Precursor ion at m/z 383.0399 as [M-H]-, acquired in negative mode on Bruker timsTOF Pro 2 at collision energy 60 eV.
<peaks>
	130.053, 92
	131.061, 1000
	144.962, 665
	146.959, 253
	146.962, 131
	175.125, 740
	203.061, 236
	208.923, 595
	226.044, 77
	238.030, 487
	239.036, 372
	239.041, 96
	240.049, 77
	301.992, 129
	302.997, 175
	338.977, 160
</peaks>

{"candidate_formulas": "C17H18Cl2N2O2S (+1.5 ppm), C21H15ClFO2P (-2.7 ppm), C9H13ClF4N4O6 (+3.1 ppm); 213 CHNOPSFCl formulas within 10 ppm", "formula": "C17H18Cl2N2O2S", "rdbe": "9", "smiles": "CC(C)N1Cc2cccc(NS(=O)(=O)c3ccc(Cl)cc3Cl)c2C1"}
